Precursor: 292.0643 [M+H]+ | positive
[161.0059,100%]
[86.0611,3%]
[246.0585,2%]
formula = C14H13NO4S
fragments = 161.0059 C9H5OS+
smiles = O=C(O)C1COCCN1C(=O)c1cc2ccccc2s1
instrument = Bruker timsTOF Pro 2
collision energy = 20 eV
ccs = 163.7
